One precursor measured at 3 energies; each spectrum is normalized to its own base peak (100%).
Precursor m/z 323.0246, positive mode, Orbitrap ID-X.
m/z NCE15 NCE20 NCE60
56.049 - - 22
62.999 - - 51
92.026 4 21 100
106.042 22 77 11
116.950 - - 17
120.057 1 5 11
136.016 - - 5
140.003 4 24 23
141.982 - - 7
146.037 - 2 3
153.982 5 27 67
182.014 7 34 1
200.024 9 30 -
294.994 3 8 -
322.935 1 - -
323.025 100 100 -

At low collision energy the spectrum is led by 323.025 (C9H19Cl3N2O2P+); at high energy, 92.026 (C2H7NOP+) takes over.
Determine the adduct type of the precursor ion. [M+H]+. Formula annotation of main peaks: 153.982 C3H6ClNO2P+, 140.003 C4H8Cl2N+, 120.057 C4H11NOP+, 106.042 C4H9ClN+, 92.026 C2H7NOP+, 62.999 CH4OP+, 56.049 C3H6N+. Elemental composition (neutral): C9H18Cl3N2O2P. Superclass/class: Organoheterocyclic compounds > Oxazaphosphinanes > Isofamides. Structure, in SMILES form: O=P1(N(CCCl)CCCl)OCCCN1CCCl. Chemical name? Trofosfamide.
